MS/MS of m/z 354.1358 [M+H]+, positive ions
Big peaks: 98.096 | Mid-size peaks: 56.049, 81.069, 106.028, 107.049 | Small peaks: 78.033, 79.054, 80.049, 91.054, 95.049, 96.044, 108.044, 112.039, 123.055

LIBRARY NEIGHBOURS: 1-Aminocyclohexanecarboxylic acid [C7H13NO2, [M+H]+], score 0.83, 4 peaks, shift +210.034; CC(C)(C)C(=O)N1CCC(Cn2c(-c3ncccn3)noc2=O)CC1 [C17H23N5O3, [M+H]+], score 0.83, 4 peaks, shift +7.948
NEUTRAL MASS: 353.1297
CANDIDATE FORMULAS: C14H21F2NO7 (-0.2 ppm), C12H23F4NO4S (+0.4 ppm), C11H24N5O4PS (-0.4 ppm), C21H15N5O (+2.4 ppm), C17H23NO5S (-3.3 ppm); 35 CHNOPSFCl formulas within 5 ppm
FORMULA: C17H23NO5S
FRAGMENTS: 107.049 C7H7O+; 98.096 C6H12N+; 96.044 C5H6NO+; 81.069 C6H9+; 56.049 C3H6N+
SMILES: C1CCCC(NC(=O)Cc2ccc(S(=O)(=O)CC)cc2)(C(=O)O)C1
INSTRUMENT: Orbitrap ID-X
COLLISION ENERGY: 60% (normalized)
